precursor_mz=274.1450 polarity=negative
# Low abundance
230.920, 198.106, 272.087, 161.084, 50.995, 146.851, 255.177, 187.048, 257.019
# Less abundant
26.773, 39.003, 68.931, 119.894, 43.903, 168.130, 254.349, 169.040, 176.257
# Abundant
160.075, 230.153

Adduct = [M-H]-
Candidate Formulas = C16H21NO3 (+0.5 ppm), C9H21N7OS (-2.0 ppm), C10H22N5O2P (+4.2 ppm), C14H18FN5 (-8.5 ppm); 10 CHNOPSFCl formulas within 10 ppm
Formula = C16H21NO3
Fragments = 230.153 C15H20NO-, 161.084 C10H11NO-, 160.075 C10H10NO-
Smiles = CC(C)C(C)N(C(=O)c1cccc(C(=O)O)c1)C1CC1
Instrument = Bruker timsTOF Pro 2
Collision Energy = 40 eV
Ccs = 180.8
